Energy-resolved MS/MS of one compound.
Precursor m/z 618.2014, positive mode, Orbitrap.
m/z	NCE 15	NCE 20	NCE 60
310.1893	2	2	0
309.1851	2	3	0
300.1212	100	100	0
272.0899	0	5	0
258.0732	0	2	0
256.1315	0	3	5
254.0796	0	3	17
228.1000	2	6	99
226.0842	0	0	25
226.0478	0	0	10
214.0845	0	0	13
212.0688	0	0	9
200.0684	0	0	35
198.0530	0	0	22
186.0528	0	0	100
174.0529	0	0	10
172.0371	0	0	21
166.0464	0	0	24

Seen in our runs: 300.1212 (C15H17F3NO2+) tops the low-energy scan, 186.0528 (C9H7F3N+) tops the high-energy scan.
Adduct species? [M+NH4]+
Which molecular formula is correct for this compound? C26H25F9N2O4
Any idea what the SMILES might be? CCOC(=O)N1c2ccc(C(F)(F)F)cc2C(N(Cc2cc(C(F)(F)F)cc(C(F)(F)F)c2)C(=O)OC)CC1CC
Compound: Torcetrapib
